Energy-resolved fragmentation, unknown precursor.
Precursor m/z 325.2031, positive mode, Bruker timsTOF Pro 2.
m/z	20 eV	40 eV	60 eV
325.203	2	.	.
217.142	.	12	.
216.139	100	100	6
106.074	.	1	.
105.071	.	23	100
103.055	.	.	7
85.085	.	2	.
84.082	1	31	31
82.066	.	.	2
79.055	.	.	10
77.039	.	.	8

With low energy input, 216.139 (C14H18NO+) is the prominent product ion; with high energy input, 105.071 (C8H9+) is.
1. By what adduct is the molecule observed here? [M+H]+
2. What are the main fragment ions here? 216.139 C14H18NO+; 105.071 C8H9+; 84.082 C5H10N+; 79.055 C6H7+
3. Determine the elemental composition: C19H24N4O
4. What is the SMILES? C(C(=O)N1CCCC1Cn1cc(C2CC2)nn1)c1ccccc1C
